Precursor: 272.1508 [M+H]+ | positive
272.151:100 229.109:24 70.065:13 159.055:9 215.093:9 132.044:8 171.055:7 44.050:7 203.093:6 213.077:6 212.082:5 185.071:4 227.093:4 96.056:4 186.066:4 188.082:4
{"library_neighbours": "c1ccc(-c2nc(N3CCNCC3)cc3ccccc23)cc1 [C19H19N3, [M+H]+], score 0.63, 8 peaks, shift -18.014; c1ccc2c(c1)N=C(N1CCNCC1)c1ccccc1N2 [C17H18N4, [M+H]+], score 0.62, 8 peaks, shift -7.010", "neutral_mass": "271.1433", "formula": "C14H17N5O", "fragments": "229.109 C12H13N4O+, 215.093 C11H11N4O+, 70.065 C4H8N+", "class": "Diazines / Pyridazines and derivatives", "smiles": "Nc1nnc(-c2ccccc2O)cc1N1CCNCC1", "name": "SMARCA-BD ligand 1 for Protac", "instrument": "Orbitrap ID-X, MSn scans merged into one pseudo-MS2", "collision_energy": "stepped or merged NCE 20/40/60"}
